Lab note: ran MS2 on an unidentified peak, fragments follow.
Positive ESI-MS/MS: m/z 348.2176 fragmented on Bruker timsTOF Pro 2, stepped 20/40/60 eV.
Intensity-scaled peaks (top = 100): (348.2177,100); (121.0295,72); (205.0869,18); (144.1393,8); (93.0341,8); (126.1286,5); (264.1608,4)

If [M+H]+ is correct, the neutral compound is 348.2176 - 1.0073 = 347.2103 Da.
formula_candidates=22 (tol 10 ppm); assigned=C20H29NO4; error=+1.9 ppm; rdbe=7
Going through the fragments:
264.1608 C15H22NO3+, loss of C5H8O
205.0869 C12H13O3+, loss of C8H17NO
144.1393 C8H18NO+, loss of C12H12O3
126.1286 C8H16N+, loss of C12H14O4
121.0295 C7H5O2+, loss of C13H25NO2
93.0341 C6H5O+, loss of C14H25NO3
These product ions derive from c1(OC2CCOCC2)ccc(C(=O)N2CCC(CO)(CCC)C2)cc1, molecular formula C20H29NO4.
